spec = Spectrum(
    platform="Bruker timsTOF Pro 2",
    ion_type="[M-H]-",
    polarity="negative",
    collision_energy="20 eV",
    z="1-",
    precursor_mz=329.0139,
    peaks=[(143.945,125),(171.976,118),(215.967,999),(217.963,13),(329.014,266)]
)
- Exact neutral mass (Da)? 330.0215
- Which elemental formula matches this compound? C12H15BrN2O4
- Which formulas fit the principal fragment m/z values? 171.976 C6H7BrN-, 143.945 C4H3BrN-
- What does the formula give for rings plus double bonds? 6
- SMILES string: CCn1cc(Br)cc1C(=O)N1CCOCC1C(=O)O
